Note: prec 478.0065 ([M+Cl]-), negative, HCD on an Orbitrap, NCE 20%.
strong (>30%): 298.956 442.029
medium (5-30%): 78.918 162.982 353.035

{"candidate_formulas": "C12H10ClF4N7O5 (+0.7 ppm), C20H15Cl2N5OS (-0.8 ppm), C15H9ClF3N7O4 (+3.2 ppm); 165 CHNOPSFCl formulas within 5 ppm", "formula": "C20H15Cl2N5OS", "fragments": "442.029 C20H14Cl2N5OS-", "groups": "amide, thioether, benzene ring, aryl chloride", "smiles": "Nn1c(SCC(=O)Nc2ccc3ccccc3c2)nnc1-c1ccc(Cl)c(Cl)c1"}
